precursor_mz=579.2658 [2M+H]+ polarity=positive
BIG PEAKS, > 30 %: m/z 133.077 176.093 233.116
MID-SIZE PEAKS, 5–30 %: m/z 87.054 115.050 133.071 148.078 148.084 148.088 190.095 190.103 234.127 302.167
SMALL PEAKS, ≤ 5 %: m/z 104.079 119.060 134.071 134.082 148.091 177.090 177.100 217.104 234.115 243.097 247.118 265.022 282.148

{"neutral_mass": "289.1287", "formula": "C12H15N7O2", "fragments": "233.116 C10H13N6O+; 176.093 C8H10N5+; 133.077 C8H9N2+", "groups": "amide; primary amine; benzene ring", "smiles": "Cn1nnnc1-c1cccc(NC(=O)CNC(=O)CN)c1", "instrument": "Bruker timsTOF Pro 2", "collision_energy": "60 eV", "ccs": "223.7"}
